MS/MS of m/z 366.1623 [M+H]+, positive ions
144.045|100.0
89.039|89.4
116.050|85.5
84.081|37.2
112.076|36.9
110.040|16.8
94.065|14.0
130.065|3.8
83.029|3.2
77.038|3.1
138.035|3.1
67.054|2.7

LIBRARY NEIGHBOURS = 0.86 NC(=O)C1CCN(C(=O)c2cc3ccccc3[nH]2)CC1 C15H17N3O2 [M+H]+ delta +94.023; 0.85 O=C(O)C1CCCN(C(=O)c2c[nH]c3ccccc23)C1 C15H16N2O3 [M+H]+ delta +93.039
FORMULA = C21H20FN3O2
SMILES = O=C(Nc1ccc(F)cc1)C1CCN(C(=O)c2cc3ccccc3[nH]2)CC1
INSTRUMENT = Bruker timsTOF Pro 2
COLLISION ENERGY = 60 eV
CCS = 189.7
